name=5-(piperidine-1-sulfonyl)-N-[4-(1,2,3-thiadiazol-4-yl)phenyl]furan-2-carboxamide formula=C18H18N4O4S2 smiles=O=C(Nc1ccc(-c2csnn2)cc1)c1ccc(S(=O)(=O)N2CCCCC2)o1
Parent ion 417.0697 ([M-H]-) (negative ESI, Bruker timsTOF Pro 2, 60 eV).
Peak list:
-----
174.002 Th, 1.00
146.007 Th, 0.16
65.003 Th, 0.10 <C4HO->
150.093 Th, 0.07
145.000 Th, 0.04
175.010 Th, 0.03
148.046 Th, 0.02
183.013 Th, 0.02 <C8H7O3S->
-----
